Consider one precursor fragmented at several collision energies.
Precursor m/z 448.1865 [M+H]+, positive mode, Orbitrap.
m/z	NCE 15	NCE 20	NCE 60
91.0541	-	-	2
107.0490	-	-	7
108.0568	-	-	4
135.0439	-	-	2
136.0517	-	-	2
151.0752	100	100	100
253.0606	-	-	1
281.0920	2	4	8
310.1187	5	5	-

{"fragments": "151.0752 C9H11O2+", "formula": "C25H25N3O5", "smiles": "CCN1C(=O)c2cc(NC(=O)NCc3ccc(OC)c(OC)c3)ccc2Oc2ccccc21"}
